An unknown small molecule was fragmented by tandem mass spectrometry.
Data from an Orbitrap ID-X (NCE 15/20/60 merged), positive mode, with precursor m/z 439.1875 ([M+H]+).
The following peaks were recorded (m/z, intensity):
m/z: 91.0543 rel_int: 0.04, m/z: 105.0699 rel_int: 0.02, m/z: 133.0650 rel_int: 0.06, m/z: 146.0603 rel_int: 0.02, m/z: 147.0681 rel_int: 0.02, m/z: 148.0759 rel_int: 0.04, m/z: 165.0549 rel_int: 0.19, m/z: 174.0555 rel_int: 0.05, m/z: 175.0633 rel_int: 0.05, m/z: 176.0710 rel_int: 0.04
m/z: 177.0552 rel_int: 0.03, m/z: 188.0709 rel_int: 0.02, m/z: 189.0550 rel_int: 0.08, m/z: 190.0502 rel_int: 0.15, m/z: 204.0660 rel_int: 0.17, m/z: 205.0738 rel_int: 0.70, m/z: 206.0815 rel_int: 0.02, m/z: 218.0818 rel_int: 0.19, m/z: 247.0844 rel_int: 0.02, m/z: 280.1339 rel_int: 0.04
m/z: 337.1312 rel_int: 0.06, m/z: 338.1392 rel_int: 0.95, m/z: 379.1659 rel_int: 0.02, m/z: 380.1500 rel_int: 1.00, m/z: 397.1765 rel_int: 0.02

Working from [M+H]+: M = 439.1875 - 1.0073 = 438.1802 Da.
Formula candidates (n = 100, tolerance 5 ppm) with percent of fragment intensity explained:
C17H26N8O4S +1.0 ppm, 98%
C16H28ClFN6O5 +1.9 ppm, 85%
C24H26N2O6 +2.6 ppm, 100%
Equal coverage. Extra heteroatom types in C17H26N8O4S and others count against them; C24H26N2O6 stands (+2.6 ppm, RDBE 13).
What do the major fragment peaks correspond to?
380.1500 C22H22NO5+, loss of C2H5NO
338.1392 C20H20NO4+, loss of C4H7NO2
218.0818 C12H12NO3+, loss of C12H15NO3
205.0738 C11H11NO3+, loss of C13H16NO3
165.0549 C9H9O3+, loss of C15H18N2O3
Compound: Brasiliamide A. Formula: C24H26N2O6. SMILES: COc1cc(CC(=CNC(C)=O)N(CC(=O)Cc2ccccc2)C(C)=O)cc2c1OCO2.
Identify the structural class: Benzodioxoles
